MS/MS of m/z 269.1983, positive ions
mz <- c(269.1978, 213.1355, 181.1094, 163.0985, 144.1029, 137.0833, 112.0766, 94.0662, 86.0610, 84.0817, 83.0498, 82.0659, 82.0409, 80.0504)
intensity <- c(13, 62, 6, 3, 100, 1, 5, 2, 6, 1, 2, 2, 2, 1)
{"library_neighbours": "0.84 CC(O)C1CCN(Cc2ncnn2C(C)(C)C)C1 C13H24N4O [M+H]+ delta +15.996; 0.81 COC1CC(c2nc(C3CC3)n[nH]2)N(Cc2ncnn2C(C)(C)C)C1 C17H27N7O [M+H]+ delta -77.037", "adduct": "[M+H]+", "neutral_mass": "268.1899", "candidate_formulas": "C10H25FN4O3 (-0.2 ppm), C13H24N4O2 (+4.1 ppm), C8H25ClN8 (+7.3 ppm), C8H22F2N8 (-9.4 ppm)", "formula": "C13H24N4O2", "fragments": "213.1355 C9H17N4O2+; 181.1094 C8H13N4O+; 144.1029 C7H14NO2+", "name": "[(2S,4R)-1-[(1-tert-butyl-1H-1,2,4-triazol-5-yl)methyl]-4-methoxypyrrolidin-2-yl]methanol", "smiles": "COC1CC(CO)N(Cc2ncnn2C(C)(C)C)C1", "instrument": "Bruker timsTOF Pro 2", "collision_energy": "stepped 20/40/60 eV"}
